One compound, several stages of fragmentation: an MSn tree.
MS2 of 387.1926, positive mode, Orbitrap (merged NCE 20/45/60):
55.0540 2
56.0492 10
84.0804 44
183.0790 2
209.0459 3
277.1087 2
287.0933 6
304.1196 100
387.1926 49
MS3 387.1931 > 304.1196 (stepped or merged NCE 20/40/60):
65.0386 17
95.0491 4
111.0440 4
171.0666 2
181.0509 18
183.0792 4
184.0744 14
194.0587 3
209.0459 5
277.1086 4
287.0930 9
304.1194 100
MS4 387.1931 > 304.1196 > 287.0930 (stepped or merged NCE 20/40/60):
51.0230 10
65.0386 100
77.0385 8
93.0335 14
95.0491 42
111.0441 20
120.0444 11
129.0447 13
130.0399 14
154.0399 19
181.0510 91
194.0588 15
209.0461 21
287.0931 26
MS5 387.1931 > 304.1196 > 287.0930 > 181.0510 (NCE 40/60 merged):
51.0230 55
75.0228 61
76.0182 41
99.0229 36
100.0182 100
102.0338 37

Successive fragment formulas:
C22H23N6O+ -(C5H9N)-> C17H14N5O+ -(H3N)-> C17H11N4O+ -(C7H6O)-> C10H5N4+
{"adduct": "[M+H]+", "formula": "C22H22N6O", "smiles": "Nc1ncnc2c1c(-c1ccc(Oc3ccccc3)cc1)nn2C1CCCNC1", "name": "Btk inhibitor 1"}
